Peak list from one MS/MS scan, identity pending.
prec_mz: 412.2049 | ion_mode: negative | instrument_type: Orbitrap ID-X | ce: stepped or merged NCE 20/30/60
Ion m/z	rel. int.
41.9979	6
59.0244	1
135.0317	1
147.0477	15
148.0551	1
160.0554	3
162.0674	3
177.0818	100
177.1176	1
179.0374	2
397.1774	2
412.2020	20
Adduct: [M-H]-
Neutral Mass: 413.2115
Precursor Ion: C23H27FN3O3-
Fragments: 41.9979 CNO-
Diagnostic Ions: 41.9979 = cyanate
Formula: C23H28FN3O3
Groups: methoxy, urea, benzene ring, indole, aryl fluoride
Name: 1-[1-(3,4-dimethoxyphenyl)-2-methylpropyl]-3-[2-(5-fluoro-1H-indol-3-yl)ethyl]urea
Smiles: COc1ccc(C(NC(=O)NCCc2c[nH]c3ccc(F)cc23)C(C)C)cc1OC
